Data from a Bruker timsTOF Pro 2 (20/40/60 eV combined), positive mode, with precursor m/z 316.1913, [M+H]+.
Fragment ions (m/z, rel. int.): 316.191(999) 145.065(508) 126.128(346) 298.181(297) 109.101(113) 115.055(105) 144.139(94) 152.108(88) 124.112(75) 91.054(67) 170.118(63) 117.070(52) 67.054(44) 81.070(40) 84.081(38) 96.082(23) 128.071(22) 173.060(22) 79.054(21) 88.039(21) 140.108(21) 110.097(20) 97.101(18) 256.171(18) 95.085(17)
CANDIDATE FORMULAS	C19H25NO3 (+1.8 ppm), C17H27F2NS (+2.5 ppm), C9H26FN7O2S (-4.0 ppm); 18 CHNOPSFCl formulas within 10 ppm
FORMULA	C19H25NO3
FRAGMENTS	298.181 C19H24NO2+; 152.108 C9H14NO+; 145.065 C10H9O+; 144.139 C8H18NO+; 126.128 C8H16N+; 124.112 C8H14N+; 115.055 C9H7+; 109.101 C8H13+
NEUTRAL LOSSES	H2O (water) to 298.181
GROUPS	amide; alcohol; benzene ring; furan
SMILES	Cc1ccc2c(CC(=O)N3CCC(O)CC(C)(C)C3)coc2c1
